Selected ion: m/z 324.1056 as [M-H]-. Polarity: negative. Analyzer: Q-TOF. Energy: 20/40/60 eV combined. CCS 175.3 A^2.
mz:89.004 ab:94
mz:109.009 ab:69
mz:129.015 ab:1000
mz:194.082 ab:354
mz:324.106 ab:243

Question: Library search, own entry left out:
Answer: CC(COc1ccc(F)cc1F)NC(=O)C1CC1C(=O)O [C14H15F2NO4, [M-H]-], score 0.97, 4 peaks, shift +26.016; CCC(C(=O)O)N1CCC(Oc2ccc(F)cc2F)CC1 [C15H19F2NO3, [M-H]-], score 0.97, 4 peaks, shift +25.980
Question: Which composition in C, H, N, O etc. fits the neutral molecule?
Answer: C16H17F2NO4
Question: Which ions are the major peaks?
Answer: 194.082 C10H12NO3-; 129.015 C6H3F2O-; 109.009 C6H2FO-; 89.004 C6HO-
Question: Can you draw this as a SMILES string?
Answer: C1CC(Oc2ccc(F)cc2F)CCN1C(=O)C1CC1C(=O)O
